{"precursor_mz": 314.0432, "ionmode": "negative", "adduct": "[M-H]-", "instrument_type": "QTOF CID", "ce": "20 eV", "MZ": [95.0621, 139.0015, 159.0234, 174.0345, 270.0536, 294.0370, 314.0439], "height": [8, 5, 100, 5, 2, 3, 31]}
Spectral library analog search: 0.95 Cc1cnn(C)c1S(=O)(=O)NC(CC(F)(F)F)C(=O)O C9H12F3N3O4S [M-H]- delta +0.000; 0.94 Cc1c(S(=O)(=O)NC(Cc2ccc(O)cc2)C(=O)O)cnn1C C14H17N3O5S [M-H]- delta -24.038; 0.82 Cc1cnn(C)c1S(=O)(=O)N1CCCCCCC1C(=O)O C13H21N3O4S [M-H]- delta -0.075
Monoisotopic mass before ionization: 315.0501
Elemental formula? C9H12F3N3O4S
Identify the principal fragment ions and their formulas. 174.0345 C5H8N3O2S-, 159.0234 C5H7N2O2S-, 139.0015 C4H2F3O2-
Putative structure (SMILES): CCn1cc(S(=O)(=O)NC(CC(F)(F)F)C(=O)O)cn1
